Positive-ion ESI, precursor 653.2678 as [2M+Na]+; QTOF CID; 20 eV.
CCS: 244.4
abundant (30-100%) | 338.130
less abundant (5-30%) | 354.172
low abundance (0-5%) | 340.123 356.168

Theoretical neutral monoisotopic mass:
315.1405
Which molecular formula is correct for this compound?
C17H21N3OS
